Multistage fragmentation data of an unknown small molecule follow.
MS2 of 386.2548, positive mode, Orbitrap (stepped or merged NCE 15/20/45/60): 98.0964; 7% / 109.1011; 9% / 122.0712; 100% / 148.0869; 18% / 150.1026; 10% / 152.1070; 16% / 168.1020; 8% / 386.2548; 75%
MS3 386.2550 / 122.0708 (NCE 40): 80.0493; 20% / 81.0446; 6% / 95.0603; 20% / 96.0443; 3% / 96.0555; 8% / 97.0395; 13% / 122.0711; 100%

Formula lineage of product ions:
C21H32N5O2+, minus C15H24N2O2 gives C6H8N3+
What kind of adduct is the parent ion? [M+H]+
From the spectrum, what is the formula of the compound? C21H31N5O2
SMILES: O=C1CC2(CCCC2)CC(=O)N1CCCCN1CCN(c2ncccn2)CC1
What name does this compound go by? buspirone
